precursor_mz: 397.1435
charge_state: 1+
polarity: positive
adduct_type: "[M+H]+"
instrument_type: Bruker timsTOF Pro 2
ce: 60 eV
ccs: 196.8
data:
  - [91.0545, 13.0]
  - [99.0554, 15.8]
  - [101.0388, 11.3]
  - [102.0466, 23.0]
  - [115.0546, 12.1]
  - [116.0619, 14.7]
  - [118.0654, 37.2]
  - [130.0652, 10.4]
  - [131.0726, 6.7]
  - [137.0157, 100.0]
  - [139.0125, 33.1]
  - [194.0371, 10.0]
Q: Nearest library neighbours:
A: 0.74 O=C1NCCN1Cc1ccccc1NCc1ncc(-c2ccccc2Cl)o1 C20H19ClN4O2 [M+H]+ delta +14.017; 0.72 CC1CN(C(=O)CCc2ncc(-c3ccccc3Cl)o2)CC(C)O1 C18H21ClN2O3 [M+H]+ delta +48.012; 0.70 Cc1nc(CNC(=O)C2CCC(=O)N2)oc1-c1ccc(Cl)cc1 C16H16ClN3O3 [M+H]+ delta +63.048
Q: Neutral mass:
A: 396.1353
Q: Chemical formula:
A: C21H21ClN4O2
Q: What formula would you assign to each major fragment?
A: 130.0652 C9H8N+, 118.0654 C8H8N+, 116.0619 C9H8+, 115.0546 C9H7+, 102.0466 C8H6+, 101.0388 C8H5+, 99.0554 C4H7N2O+, 91.0545 C7H7+
Q: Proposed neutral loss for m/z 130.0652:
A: C12H14ClN3O2
Q: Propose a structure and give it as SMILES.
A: Cc1nc(CNc2ccccc2CN2CCNC2=O)oc1-c1ccc(Cl)cc1
